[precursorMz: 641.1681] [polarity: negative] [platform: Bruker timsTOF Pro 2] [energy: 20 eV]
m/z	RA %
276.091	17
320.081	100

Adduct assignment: [2M-H]-. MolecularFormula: C15H16ClN3O3. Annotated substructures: carboxylic acid; amide; benzene ring; pyrazole; aryl chloride. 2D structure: CCn1nc(C)c(C(=O)Nc2ccc(Cl)c(C(=O)O)c2)c1C.
